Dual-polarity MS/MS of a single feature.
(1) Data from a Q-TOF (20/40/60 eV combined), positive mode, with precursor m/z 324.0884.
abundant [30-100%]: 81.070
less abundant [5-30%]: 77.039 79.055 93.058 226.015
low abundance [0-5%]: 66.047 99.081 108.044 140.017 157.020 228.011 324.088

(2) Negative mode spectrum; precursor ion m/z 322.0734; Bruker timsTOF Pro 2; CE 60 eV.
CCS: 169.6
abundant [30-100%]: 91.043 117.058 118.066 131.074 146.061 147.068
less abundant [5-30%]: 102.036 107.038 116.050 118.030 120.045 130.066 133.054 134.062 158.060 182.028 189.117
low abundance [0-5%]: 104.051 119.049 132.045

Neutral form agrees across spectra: 323.0811 from 324.0884 as [M+H]+, 323.0807 from 322.0734 as [M-H]-.
Q: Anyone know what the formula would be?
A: C13H16F3NO3S
Q: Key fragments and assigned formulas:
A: from the [M+H]+ precursor, 226.015 C7H7F3NO2S+, 93.058 C6H7N+, 81.070 C6H9+, 79.055 C6H7+, 77.039 C6H5+
Q: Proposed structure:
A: O=S(=O)(c1ccc(NC2CCC(O)CC2)cc1)C(F)(F)F
Q: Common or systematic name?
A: 4-[(4-trifluoromethanesulfonylphenyl)amino]cyclohexan-1-ol
